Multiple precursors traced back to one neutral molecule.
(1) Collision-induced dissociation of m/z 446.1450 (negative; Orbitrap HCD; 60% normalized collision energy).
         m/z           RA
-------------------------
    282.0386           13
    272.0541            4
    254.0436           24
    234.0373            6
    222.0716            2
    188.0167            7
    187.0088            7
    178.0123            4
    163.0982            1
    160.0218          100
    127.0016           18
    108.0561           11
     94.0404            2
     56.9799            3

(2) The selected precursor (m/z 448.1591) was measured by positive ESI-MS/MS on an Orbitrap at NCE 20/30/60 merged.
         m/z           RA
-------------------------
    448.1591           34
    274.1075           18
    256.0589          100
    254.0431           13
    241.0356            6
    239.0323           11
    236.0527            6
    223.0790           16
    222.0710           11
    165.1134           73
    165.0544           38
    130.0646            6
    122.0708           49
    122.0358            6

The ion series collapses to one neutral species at 447.1523 from 446.1450 as [M-H]-, 447.1518 from 448.1591 as [M+H]+.
- Molecular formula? C24H22FN5OS
- Determine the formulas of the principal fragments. from the [M-H]- precursor, 254.0436 C15H9FNS-, 188.0167 C10H6NOS-, 160.0218 C9H6NS-, 127.0016 C6H4FS-, 108.0561 C5H6N3-
- Name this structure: 2-{2-[(3-FLUOROPHENYL)SULFANYL]-1H-INDOL-3-YL}-1-[4-(PYRIMIDIN-2-YL)PIPERAZIN-1-YL]ETHAN-1-ONE
- Identify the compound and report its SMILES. N1(C(=O)Cc2c(Sc3cccc(F)c3)[nH]c3ccccc23)CCN(c2ncccn2)CC1
